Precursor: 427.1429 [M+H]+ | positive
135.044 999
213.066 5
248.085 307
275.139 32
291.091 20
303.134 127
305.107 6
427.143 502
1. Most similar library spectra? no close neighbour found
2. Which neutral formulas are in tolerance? C22H15FN8O (+0.8 ppm), C19H30ClF2O2PS (-1.1 ppm), C21H22N4O4S (-1.3 ppm); 112 CHNOPSFCl formulas within 5 ppm
3. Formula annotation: C21H22N4O4S
4. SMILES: O=C(CN1CCC(c2nc(-c3cccs3)no2)CC1)NCc1ccc2c(c1)OCO2
5. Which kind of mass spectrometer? Orbitrap ID-X
6. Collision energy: NCE 20%
